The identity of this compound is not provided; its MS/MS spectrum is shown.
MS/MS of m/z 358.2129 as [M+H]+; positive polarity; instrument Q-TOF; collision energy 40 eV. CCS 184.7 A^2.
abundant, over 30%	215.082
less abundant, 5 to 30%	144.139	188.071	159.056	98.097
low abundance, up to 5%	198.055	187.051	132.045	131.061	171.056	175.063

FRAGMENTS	215.082 C12H11N2O2+; 159.056 C9H7N2O+; 144.139 C8H18NO+
FORMULA	C20H27N3O3
RDBE	9
GROUPS	tertiary amine, benzene ring, piperidine, pyrazole
SMILES	c1(-c2ccc3c(c2)OCCO3)n[nH]cc1CN1CCCC(COCC)C1
